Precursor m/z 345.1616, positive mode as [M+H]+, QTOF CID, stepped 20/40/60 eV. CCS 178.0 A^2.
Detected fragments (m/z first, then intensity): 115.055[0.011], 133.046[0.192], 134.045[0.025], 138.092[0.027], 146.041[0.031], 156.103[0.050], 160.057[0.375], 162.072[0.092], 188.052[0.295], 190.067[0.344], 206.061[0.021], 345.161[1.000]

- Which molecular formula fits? C19H21FN2O3
- SMILES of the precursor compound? Cc1nc2cc(F)ccc2cc1C(=O)N1CCCCC1CCC(=O)O
